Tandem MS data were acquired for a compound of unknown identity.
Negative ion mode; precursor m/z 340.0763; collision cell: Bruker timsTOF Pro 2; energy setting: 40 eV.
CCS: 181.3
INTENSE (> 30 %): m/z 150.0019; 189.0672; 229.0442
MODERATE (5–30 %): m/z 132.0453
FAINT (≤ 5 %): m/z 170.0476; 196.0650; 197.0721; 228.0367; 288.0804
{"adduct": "[M-H]-", "formula": "C17H15N3O3S", "smiles": "CNC(=O)c1cc(C)ccc1NC(=O)c1csc(-c2ccoc2)n1"}
